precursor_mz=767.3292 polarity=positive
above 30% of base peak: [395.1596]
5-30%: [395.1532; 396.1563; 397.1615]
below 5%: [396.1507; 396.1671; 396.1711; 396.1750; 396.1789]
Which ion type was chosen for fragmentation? [2M+Na]+
Chemical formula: C20H24N2O5
MS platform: Bruker timsTOF Pro 2
Energy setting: 40 eV
Collision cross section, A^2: 263.6
